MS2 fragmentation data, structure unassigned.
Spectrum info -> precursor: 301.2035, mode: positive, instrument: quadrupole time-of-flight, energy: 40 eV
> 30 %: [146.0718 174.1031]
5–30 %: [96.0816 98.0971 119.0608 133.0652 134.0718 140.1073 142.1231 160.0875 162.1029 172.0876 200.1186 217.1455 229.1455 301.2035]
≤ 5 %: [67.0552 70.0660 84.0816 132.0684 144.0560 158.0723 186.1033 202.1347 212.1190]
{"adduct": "[M+H]+", "neutral_mass": "300.1950", "precursor_ion": "C17H25N4O+", "formula": "C17H24N4O", "rdbe": "8", "smiles": "c1ccc2[nH]c(N3CCCN(C4CCOCC4)CC3)nc2c1", "name": "2-[4-(oxan-4-yl)-1,4-diazepan-1-yl]-1H-1,3-benzodiazole"}
